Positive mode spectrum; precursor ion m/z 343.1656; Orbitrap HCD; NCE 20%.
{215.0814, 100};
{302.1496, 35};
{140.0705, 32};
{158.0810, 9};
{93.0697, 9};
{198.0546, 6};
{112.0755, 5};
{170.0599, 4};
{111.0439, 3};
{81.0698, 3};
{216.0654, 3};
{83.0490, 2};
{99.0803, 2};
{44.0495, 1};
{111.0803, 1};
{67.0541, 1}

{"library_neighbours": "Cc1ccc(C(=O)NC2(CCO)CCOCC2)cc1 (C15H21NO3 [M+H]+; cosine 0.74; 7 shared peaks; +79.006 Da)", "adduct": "[M+H]+", "formula": "C19H22N2O4", "rdbe": "10", "groups": "amide, alcohol, benzene ring", "smiles": "O=C(NC1(CCO)CCOCC1)c1noc2c1CCc1ccccc1-2"}
